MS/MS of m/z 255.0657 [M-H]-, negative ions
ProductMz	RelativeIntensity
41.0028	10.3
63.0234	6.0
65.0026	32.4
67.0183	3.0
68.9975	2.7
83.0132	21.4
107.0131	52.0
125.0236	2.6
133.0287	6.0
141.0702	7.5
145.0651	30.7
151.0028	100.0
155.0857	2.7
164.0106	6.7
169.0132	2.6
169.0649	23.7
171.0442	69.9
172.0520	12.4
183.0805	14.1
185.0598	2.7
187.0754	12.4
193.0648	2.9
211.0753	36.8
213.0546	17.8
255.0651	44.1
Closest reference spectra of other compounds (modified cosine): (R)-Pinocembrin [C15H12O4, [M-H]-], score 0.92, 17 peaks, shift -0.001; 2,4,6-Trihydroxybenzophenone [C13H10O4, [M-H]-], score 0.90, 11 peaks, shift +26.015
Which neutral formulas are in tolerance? C9H13N4O3P (+1.8 ppm), C15H12O4 (-2.3 ppm), C10H21ClOS2 (+2.9 ppm), C16H13FS (+3.0 ppm), C6H11F3N6S (+4.6 ppm); 15 CHNOPSFCl formulas within 5 ppm
Formula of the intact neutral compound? C15H12O4
In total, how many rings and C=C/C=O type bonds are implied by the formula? 10
Which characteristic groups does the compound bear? ketone; phenol; benzene ring
Putative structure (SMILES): O=C(C=Cc1ccccc1)c1c(O)cc(O)cc1O
Compound: Pinocembrin chalcone
MS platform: Orbitrap ID-X
Energy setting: NCE 45%
